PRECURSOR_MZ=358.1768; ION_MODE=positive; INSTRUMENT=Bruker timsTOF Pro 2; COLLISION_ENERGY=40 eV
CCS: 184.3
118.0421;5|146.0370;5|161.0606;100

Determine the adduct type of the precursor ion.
[M+H]+
Monoisotopic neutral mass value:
357.1689
Possible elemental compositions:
C14H26F3N3O2S (-0.7 ppm), C11H25ClFN7O3 (+1.1 ppm), C19H23N3O4 (+1.9 ppm), C17H20FN7O (-5.1 ppm), C11H24FN5O7 (+9.9 ppm); 55 CHNOPSFCl formulas within 10 ppm
Molecular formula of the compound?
C19H23N3O4
Deduce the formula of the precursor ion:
C19H24N3O4+
Major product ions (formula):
161.0606 C10H9O2+
Enter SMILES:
COc1ccc2oc(CN3CCCC(O)(Cc4nc(C)no4)C3)cc2c1
